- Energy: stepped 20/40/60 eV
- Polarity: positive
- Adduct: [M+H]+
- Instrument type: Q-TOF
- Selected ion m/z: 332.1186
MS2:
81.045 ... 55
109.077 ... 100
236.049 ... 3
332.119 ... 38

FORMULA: C15H17N5O2S
FRAGMENTS: 109.077 C6H9N2+, 81.045 C4H5N2+
SMILES: CCn1nccc1CNc1ncnc2ccc(S(C)(=O)=O)cc12
